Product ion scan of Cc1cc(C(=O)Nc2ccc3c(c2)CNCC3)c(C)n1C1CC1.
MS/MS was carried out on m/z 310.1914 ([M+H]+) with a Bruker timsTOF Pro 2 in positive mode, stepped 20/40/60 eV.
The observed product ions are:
77.040 : 3%; 91.055 : 5%; 93.058 : 3%; 94.066 : 6%; 95.074 : 4%; 119.074 : 2%; 120.045 : 7%; 120.081 : 2%; 121.053 : 9%; 121.089 : 2%; 122.060 : 4%; 132.081 : 3%; 134.097 : 4%; 136.113 : 60%; 162.092 : 100%; 310.192 : 63%
